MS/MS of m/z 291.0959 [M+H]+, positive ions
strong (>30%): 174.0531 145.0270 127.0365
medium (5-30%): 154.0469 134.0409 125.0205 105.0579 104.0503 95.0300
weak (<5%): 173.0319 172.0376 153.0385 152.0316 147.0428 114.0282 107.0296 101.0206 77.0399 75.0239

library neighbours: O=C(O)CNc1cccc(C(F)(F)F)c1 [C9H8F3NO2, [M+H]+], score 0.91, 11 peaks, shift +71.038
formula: C12H13F3N2O3
rdbe: 6
smiles: COC(=O)CNC(=O)CNc1cccc(C(F)(F)F)c1
instrument: Bruker timsTOF Pro 2
collision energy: 60 eV
ccs: 166.7
